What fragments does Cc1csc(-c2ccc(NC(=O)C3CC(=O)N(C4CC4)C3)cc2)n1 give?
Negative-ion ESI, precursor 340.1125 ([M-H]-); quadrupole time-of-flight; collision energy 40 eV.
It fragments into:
117.0459,28.3% 138.0564,14.0% [C7H8NO2-] 189.0489,100.0% [C10H9N2S-] 200.0550,6.1% 214.0698,2.8%
243.0593,30.9% [C13H11N2OS-] 271.0535,20.8% [C14H11N2O2S-] 340.1120,8.2% [C18H18N3O2S-]
CCS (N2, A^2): 202.9
